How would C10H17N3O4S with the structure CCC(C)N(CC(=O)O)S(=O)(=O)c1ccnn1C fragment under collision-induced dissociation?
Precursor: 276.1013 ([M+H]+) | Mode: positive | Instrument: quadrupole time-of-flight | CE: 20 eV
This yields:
145.0075 (8, C4H5N2O2S+), 163.0181 (7), 174.0343 (38, C5H8N3O2S+), 220.0396 (100, C6H10N3O4S+), 276.1017 (53, C10H18N3O4S+)
Collision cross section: 156.0
